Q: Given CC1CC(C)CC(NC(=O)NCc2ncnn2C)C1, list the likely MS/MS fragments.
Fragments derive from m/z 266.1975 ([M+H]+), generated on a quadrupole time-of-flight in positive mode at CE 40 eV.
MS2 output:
96.056,100 C4H6N3+;
84.056,86 C3H6N3+;
113.082,41 C4H9N4+;
69.070,5 C5H9+;
139.061,3 C5H7N4O+
CCS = 169.8
